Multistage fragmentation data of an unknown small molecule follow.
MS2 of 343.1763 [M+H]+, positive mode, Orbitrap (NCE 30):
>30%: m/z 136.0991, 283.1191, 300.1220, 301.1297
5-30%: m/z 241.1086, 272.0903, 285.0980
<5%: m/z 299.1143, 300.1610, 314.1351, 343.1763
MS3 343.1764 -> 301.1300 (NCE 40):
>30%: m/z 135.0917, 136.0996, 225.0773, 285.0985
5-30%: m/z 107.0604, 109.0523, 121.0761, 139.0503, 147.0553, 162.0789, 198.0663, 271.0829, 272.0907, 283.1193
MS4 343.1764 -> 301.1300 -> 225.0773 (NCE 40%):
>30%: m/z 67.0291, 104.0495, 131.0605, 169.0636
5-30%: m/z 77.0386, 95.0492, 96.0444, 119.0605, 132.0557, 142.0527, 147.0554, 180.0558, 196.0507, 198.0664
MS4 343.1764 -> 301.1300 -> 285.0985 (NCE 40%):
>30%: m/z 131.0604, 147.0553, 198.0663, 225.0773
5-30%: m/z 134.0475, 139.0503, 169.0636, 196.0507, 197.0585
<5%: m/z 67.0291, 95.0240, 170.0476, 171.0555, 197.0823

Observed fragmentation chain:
C18H23N4O3+ -(C3H6)-> C15H17N4O3+ -(C3H8O2)-> C12H9N4O+
C18H23N4O3+ -(C3H6)-> C15H17N4O3+ -(CH4)-> C14H13N4O3+
1. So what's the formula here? C18H22N4O3
2. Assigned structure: CCN(c1ccc(NC(=O)c2cnc(C(=O)OC)cn2)cc1)C(C)C
